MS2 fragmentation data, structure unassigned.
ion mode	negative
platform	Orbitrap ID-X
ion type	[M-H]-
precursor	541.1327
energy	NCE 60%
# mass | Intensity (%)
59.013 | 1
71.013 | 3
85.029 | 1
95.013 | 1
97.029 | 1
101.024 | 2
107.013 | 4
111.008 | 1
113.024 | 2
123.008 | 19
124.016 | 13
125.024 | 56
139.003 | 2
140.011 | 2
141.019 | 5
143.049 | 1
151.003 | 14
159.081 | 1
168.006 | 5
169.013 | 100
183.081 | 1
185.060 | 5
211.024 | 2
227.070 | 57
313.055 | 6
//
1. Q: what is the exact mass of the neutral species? 542.1424
2. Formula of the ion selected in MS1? C27H25O12-
3. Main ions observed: 313.055 C13H13O9-, 227.070 C14H11O3-, 169.013 C7H5O5-, 151.003 C7H3O4-, 141.019 C6H5O4-, 125.024 C6H5O3-, 124.016 C6H4O3-, 123.008 C6H3O3-
4. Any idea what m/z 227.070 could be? C14H11O3-
5. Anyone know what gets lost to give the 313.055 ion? C14H12O3
6. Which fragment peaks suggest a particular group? 169.013 = gallate
7. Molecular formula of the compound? C27H26O12
8. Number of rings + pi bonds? 15
9. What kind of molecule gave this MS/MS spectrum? Phenylpropanoids and polyketides > Stilbenes
10. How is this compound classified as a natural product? Shikimates and Phenylpropanoids; Stilbenoids
11. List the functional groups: ester; phenol; alcohol; glycoside; benzene ring
12. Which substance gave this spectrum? Resveratrol 4'-(6-galloylglucoside)
13. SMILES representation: c1c(O)cc(O)cc1C=Cc1ccc(OC2OC(COC(=O)c3cc(O)c(O)c(O)c3)C(O)C(O)C2O)cc1
